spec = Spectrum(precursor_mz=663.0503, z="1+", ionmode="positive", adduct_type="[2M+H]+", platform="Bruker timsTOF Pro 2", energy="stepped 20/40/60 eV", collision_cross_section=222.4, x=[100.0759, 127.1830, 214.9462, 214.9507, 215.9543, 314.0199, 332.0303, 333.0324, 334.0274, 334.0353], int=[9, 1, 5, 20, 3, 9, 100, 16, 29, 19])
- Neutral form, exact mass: 331.0219
- What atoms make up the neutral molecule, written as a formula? C13H15BrFNO3
- Anyone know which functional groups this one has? amide; alcohol; benzene ring; piperidine; aryl fluoride; aryl bromide
- In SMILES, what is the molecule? Brc1cc(F)cc(C(=O)N2CC(O)CC(O)C2)c1C
